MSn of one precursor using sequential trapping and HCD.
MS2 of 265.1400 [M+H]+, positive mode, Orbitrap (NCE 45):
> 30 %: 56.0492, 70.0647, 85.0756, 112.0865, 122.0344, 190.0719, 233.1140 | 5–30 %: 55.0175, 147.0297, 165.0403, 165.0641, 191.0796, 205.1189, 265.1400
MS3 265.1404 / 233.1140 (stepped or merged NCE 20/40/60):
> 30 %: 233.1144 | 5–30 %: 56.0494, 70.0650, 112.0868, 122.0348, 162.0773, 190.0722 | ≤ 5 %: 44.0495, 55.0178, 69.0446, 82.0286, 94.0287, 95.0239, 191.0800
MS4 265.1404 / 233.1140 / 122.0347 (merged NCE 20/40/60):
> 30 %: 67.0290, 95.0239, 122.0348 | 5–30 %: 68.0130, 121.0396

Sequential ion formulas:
C11H17N6O2+, minus CH4O gives C10H13N6O+
Formula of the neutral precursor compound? C11H16N6O2
What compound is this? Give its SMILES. N1CCN(c2nc3nc(COC)cc(=O)n3[nH]2)CC1
